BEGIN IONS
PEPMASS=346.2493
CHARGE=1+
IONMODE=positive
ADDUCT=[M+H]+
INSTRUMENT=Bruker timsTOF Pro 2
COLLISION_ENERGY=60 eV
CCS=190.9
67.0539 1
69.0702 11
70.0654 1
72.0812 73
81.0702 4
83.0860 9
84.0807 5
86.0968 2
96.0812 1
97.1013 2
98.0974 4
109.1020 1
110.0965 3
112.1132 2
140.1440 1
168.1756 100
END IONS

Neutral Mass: 345.2416
Precursor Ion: C20H32N3O2+
Fragments: 168.1756 C11H22N+; 98.0974 C6H12N+; 84.0807 C5H10N+; 83.0860 C6H11+; 81.0702 C6H9+; 72.0812 C4H10N+; 69.0702 C5H9+
Formula: C20H31N3O2
Rdbe: 7
Groups: amide, tertiary amine, benzene ring
Smiles: CNC(=O)c1cccc(NC(=O)C(C)N2CCCC(C(C)C)CC2)c1
